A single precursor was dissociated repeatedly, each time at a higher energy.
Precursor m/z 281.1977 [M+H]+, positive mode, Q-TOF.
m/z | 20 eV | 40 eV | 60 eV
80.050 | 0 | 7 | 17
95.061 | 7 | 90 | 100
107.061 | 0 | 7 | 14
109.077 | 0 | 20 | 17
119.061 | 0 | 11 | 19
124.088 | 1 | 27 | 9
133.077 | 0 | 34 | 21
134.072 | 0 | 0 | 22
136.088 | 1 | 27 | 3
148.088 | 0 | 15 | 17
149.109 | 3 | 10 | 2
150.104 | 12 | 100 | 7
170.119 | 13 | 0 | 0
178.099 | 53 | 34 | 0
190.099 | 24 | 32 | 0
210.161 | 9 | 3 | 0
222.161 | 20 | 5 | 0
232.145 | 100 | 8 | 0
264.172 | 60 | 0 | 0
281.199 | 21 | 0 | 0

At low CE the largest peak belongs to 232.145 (C13H18N3O+); by high CE, 95.061 (C5H7N2+) is largest.
Best-fit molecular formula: C14H24N4O2
Structure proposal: N1C(=O)CCC(NC(CC)COC)C1c1ccnn1C
